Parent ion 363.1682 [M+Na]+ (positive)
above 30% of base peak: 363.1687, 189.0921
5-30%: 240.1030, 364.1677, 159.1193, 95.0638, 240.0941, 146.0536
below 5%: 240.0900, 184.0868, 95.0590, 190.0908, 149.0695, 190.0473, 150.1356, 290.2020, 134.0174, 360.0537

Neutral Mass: 340.1787
Formula: C20H24N2O3
Precursor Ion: C20H24N2NaO3+
Fragments: 240.1030 C15H14NO2+, 240.0900 C14H12N2O2+, 189.0921 C12H13O2+
Smiles: O=C(NCc1noc2c1CCCC2)c1ccc(C2CCOCC2)cc1
Name: 4-(oxan-4-yl)-N-[(4,5,6,7-tetrahydro-1,2-benzoxazol-3-yl)methyl]benzamide
Instrument: Bruker timsTOF Pro 2
Collision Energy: 40 eV
Ccs: 204.3
